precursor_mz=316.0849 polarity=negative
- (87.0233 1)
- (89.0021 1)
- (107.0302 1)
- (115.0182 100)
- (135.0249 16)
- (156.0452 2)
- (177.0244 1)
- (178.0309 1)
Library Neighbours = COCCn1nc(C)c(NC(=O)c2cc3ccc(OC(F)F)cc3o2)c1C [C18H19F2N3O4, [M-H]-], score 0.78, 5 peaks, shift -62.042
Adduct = [M-H]-
Candidate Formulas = C14H12FN5O3 (-0.8 ppm), C8H20ClN5O4S (-0.9 ppm), C14H17F2NO3S (+7.7 ppm), C11H16ClN5O4 (+9.8 ppm); 51 CHNOPSFCl formulas within 10 ppm
Formula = C14H12FN5O3
Fragments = 135.0249 C8H4FO-; 115.0182 C8H3O-
Smiles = O=C(c1ccc(F)c2occc12)N1CCOCC1c1nnn[nH]1
Instrument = Bruker timsTOF Pro 2
Collision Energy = 60 eV
Ccs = 179.6
